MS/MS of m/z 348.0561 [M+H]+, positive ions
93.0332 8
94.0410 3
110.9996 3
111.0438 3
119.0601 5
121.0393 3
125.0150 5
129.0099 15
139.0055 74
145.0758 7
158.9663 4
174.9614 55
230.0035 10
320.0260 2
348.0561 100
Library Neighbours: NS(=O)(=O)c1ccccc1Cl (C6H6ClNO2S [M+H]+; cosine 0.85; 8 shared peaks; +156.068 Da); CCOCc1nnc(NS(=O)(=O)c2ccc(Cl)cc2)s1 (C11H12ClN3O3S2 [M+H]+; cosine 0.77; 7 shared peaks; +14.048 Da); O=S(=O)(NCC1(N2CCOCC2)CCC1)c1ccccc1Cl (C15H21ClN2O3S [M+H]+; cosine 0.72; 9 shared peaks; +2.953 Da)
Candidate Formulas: C10H15F2NO8S (+0.5 ppm), C11H14ClF4N3OS (+1.7 ppm), C16H14ClN3O2S (-2.0 ppm), C13H17NO6S2 (-2.6 ppm), C9H16ClF5NO3P (+3.4 ppm); 54 CHNOPSFCl formulas within 5 ppm
Formula: C16H14ClN3O2S
Diagnostic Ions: 125.0150 = chlorobenzyl
Smiles: O=S(=O)(c1ccccc1Cl)N1CC(n2cnc3ccccc32)C1
Instrument: Orbitrap ID-X
Collision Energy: stepped or merged NCE 20/45/60
